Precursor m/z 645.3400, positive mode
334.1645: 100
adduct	[2M+Na]+
formula	C17H21N5O
fragments	334.1645 C17H21N5NaO+
instrument	Bruker timsTOF Pro 2
collision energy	stepped 20/40/60 eV
ccs	254.9
